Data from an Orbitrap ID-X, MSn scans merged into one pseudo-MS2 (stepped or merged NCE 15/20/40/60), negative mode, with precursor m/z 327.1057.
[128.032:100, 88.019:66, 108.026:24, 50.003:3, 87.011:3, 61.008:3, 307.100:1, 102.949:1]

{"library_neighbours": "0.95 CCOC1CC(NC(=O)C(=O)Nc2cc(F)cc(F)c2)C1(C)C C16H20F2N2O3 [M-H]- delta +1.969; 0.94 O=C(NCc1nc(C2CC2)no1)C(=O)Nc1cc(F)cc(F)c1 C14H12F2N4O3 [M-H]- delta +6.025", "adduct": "[M-H]-", "candidate_formulas": "C17H22F2S2 (-0.4 ppm), C17H14F2N4O (-1.8 ppm), C13H23Cl2FN2O2 (+2.8 ppm), C10H11F3N10 (+2.9 ppm), C12H17FN6O2S (+3.7 ppm); 31 CHNOPSFCl formulas within 5 ppm", "formula": "C17H14F2N4O", "fragments": "128.032 C6H4F2N-, 108.026 C6H3FN-, 88.019 C6H2N-", "smiles": "c1nn(C)c(-c2ccccc2)c1NC(=O)Nc1ccc(F)cc1F"}
